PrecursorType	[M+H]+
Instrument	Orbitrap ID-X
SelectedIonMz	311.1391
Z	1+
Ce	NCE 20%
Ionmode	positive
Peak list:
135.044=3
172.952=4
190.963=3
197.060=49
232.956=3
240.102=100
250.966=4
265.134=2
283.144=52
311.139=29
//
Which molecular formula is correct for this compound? C18H18N2O3. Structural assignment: CC1C(=O)NCCN1C(=O)c1ccc(Oc2ccccc2)cc1.
